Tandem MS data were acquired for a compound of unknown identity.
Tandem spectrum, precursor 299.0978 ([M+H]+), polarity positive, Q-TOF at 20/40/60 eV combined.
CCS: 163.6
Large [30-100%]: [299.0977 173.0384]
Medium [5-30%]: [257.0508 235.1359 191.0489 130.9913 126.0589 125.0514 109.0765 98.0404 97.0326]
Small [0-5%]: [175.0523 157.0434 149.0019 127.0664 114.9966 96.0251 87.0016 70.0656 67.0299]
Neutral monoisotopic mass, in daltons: 298.0900. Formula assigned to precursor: C12H16FN4O2S+. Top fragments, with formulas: 257.0508 C9H10FN4O2S+; 173.0384 C6H9N2O2S+; 130.9913 C3H3N2O2S+; 127.0664 C6H8FN2+; 125.0514 C6H6FN2+; 109.0765 C6H9N2+; 98.0404 C5H5FN+; 87.0016 C2H3N2S+. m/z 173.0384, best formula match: C6H9N2O2S+. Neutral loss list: C3H6 (propene) to 257.0508. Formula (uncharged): C12H15FN4O2S. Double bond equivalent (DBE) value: 7. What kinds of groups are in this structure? aniline nitrogen, sulfonamide, pyridine, imidazole, aryl fluoride. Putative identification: N-(3-fluoropyridin-2-yl)-N-methyl-1-(propan-2-yl)-1H-imidazole-4-sulfonamide. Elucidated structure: c1(F)cccnc1N(C)S(=O)(=O)c1cn(C(C)C)cn1.
